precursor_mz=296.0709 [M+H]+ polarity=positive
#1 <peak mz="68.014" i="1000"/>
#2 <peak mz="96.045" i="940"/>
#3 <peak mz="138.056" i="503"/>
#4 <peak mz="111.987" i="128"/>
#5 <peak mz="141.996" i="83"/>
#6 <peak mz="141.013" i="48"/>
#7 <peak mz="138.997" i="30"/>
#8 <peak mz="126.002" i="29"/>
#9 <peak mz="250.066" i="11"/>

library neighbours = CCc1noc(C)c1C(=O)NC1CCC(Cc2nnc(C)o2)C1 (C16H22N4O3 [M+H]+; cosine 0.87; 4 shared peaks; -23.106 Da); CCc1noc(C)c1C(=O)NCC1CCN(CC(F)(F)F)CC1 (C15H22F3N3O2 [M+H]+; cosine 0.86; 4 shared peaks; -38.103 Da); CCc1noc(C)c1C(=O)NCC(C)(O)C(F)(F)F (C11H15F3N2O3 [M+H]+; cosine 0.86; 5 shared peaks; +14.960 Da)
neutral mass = 295.0627
candidate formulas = C12H13N3O4S (+3.2 ppm), C12H14ClN5S (-7.5 ppm), C14H14ClNO4 (+8.4 ppm), C11H16F2NO2PS (+9.8 ppm); 51 CHNOPSFCl formulas within 10 ppm
formula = C12H13N3O4S
precursor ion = C12H14N3O4S+
fragments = 141.996 C5H4NO2S+, 141.013 C5H5N2OS+, 138.056 C7H8NO2+, 111.987 C4H2NOS+, 96.045 C5H6NO+
smiles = c1(CNC(=O)c2c(CC)noc2C)nc(C(=O)O)cs1
instrument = Bruker timsTOF Pro 2
collision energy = 40 eV
